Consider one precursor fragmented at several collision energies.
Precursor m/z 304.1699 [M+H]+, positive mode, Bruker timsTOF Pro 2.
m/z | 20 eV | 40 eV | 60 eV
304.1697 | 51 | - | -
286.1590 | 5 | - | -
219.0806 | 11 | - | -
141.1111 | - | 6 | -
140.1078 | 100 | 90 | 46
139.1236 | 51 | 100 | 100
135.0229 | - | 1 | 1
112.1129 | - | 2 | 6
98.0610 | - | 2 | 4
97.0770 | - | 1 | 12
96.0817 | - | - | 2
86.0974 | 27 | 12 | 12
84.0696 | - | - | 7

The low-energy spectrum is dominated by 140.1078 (C8H14NO+), the high-energy spectrum by 139.1236 (C8H15N2+).
Product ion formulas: 219.0806 C8H15N2O3S+, 140.1078 C8H14NO+, 139.1236 C8H15N2+, 97.0770 C5H9N2+, 86.0974 C5H12N+. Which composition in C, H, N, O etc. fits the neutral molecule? C13H25N3O3S. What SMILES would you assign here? C1CCN(S(=O)(=O)NCCN2CCCCCC2=O)CC1.
